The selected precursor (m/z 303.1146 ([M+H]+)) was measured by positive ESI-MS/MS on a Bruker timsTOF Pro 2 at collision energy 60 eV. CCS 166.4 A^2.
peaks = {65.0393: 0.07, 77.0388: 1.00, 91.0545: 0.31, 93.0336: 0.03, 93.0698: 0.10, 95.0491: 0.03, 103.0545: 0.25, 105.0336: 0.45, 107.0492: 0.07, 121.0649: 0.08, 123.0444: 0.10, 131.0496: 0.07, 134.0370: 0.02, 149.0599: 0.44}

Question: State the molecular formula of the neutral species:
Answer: C16H15FN2O3
Question: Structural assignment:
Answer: O=C(NCc1cccc2c1OCCO2)Nc1ccccc1F
Question: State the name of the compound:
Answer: 1-[(2,3-dihydro-1,4-benzodioxin-5-yl)methyl]-3-(2-fluorophenyl)urea
